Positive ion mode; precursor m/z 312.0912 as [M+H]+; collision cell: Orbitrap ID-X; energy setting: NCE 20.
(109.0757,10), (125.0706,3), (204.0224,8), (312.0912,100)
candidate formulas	C7H14F5N5OS (0.0 ppm), C15H13N5OS (-0.5 ppm), C10H17NO10 (-4.3 ppm); 26 CHNOPSFCl formulas within 5 ppm
formula	C15H13N5OS
precursor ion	C15H14N5OS+
fragments	204.0224 C9H6N3OS+, 109.0757 C6H9N2+
groups	amide, pyridine, thiazole, pyrimidine
smiles	Cc1cc(C)nc(C(=O)Nc2nc(-c3ccccn3)cs2)n1
